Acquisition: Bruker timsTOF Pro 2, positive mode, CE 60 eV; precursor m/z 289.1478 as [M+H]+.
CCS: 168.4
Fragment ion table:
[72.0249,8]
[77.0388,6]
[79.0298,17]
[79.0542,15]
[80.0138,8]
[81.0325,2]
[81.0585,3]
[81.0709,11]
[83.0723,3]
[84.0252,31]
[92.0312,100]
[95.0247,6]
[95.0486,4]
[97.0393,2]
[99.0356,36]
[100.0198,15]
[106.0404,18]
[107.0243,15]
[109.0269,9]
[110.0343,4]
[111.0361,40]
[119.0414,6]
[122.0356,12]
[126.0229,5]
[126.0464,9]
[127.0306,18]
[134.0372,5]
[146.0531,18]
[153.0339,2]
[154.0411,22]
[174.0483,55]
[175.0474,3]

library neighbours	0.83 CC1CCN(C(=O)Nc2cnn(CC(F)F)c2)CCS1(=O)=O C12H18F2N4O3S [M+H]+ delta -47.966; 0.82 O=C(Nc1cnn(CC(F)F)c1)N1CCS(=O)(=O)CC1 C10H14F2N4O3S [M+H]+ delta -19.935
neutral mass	288.1398
candidate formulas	C12H18F2N4O2 (+2.6 ppm), C12H21FN4OS (-5.2 ppm), C15H17FN4O (+6.5 ppm), C11H20N4O5 (-9.9 ppm); 19 CHNOPSFCl formulas within 10 ppm
formula	C12H18F2N4O2
fragments	174.0483 C6H6F2N3O+; 154.0411 C6H5FN3O+; 146.0531 C5H6F2N3+; 126.0464 C5H5FN3+; 107.0243 C5H3N2O+; 106.0404 C5H4N3+; 81.0709 C6H9+; 79.0542 C6H7+
rdbe	5
smiles	CC(C)(O)C1CN(C(=O)Nc2cnn(CC(F)F)c2)C1
